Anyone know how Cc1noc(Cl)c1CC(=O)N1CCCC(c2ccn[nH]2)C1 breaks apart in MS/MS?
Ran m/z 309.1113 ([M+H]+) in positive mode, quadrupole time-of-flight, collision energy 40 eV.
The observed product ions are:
188.1185 <18> / 178.0977 <18> C9H12N3O+ / 152.1188 <100> C8H14N3+ / 150.1030 <36> C8H12N3+ / 135.0920 <63> C8H11N2+ / 133.0763 <21> C8H9N2+ / 130.0058 <27> C5H5ClNO+ / 123.0922 <32> C7H11N2+ / 96.0448 <24> C5H6NO+ / 83.0604 <23> C4H7N2+
81.0447 <43> C4H5N2+ / 75.9949 <22> C2H3ClN+
CCS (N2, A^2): 164.2
